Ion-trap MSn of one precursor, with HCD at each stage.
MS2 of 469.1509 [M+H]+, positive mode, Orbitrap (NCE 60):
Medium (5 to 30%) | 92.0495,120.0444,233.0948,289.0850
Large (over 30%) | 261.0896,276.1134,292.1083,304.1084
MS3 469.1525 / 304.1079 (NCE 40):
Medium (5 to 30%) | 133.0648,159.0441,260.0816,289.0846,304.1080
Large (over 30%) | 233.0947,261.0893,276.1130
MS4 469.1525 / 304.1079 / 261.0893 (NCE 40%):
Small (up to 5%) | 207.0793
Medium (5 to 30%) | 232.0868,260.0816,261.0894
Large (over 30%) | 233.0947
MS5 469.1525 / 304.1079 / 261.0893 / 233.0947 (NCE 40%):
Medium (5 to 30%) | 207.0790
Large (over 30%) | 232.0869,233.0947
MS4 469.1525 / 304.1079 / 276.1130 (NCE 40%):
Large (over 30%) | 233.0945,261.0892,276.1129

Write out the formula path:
C26H21N4O5+, minus C8H7NO3 gives C18H14N3O2+, minus C2H3O gives C16H11N3O+, minus CO gives C15H11N3+
C26H21N4O5+, minus C8H7NO3 gives C18H14N3O2+, minus CO gives C17H14N3O+
What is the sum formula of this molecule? C26H20N4O5. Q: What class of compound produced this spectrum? Pyrimidines and pyrimidine derivatives. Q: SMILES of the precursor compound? COc1ccc(-c2cc(=O)n3c4ccccc4n(CC(=O)Nc4ccc5c(c4)OCO5)c3n2)cc1.
